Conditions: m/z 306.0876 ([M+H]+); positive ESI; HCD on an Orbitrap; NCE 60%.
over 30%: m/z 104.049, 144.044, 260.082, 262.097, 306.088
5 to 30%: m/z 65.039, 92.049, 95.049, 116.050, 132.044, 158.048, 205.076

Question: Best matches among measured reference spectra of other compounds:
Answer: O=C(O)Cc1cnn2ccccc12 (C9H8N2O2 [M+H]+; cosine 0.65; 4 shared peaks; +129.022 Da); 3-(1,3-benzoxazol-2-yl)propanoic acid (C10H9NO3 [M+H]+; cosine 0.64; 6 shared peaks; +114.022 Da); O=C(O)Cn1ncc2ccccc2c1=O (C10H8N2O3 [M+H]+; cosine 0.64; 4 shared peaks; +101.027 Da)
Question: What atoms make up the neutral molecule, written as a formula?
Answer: C17H11N3O3
Question: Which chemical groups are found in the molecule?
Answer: carboxylic acid, aniline nitrogen, benzene ring, furan, pyrimidine
Question: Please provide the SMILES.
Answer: O=C(O)c1cccc(Nc2ncnc3c2oc2ccccc23)c1
